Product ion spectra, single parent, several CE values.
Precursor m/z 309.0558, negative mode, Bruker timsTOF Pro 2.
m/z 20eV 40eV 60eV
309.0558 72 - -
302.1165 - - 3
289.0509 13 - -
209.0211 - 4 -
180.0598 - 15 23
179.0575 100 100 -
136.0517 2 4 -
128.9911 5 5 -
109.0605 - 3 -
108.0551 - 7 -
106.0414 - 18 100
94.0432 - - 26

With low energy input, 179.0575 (C7H7N4O2-) is the prominent product ion; with high energy input, 106.0414 (C5H4N3-) is.
Adduct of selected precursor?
[M-H]-
Neutral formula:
C13H12ClFN4O2
Report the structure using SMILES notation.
O=C(NC1CCOC1c1ncn[nH]1)c1cccc(Cl)c1F
Which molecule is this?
3-chloro-2-fluoro-N-[(2R,3S)-2-(1H-1,2,4-triazol-5-yl)oxolan-3-yl]benzamide
